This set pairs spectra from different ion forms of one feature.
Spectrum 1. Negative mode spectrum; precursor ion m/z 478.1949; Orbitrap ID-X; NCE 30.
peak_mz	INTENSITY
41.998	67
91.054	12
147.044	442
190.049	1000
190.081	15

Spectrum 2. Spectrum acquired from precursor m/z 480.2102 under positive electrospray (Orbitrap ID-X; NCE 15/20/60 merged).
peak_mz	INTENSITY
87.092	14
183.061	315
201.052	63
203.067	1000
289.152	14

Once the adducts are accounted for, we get 479.2022 from 478.1949 as [M-H]-, 479.2029 from 480.2102 as [M+H]+.
Neutral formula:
C27H27F2N3O3
Assigned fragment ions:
from the [M-H]- precursor, 41.998 CNO-
Which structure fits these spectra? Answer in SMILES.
O=C(O)C(Cc1ccccc1)NC(=O)N1CCN(C(c2ccc(F)cc2)c2ccc(F)cc2)CC1
